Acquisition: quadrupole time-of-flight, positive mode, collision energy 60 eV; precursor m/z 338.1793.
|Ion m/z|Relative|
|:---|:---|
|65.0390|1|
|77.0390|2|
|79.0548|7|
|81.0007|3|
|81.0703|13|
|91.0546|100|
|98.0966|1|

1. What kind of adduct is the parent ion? [M+H]+
2. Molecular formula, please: C18H27NO3S
3. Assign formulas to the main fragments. 91.0546 C7H7+; 81.0703 C6H9+; 79.0548 C6H7+
4. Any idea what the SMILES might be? c1cccc(C(CCC)C(=O)NC2CCCC(S(C)(=O)=O)C2)c1
